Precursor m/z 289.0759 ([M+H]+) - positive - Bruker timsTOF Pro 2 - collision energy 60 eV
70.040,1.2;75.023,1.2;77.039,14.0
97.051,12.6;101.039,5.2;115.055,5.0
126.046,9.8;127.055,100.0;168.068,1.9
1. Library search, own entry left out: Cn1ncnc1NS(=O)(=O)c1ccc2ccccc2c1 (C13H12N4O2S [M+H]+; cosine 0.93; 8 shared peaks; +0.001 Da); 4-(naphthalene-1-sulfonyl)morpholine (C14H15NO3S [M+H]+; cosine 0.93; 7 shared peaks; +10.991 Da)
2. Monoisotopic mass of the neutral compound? 288.0681
3. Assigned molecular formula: C13H12N4O2S
4. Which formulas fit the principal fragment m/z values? 127.055 C10H7+, 97.051 C3H5N4+, 77.039 C6H5+
5. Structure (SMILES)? c1cccc2cccc(S(=O)(=O)Nc3ncnn3C)c12
6. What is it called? N-(1-methyl-1H-1,2,4-triazol-5-yl)naphthalene-1-sulfonamide
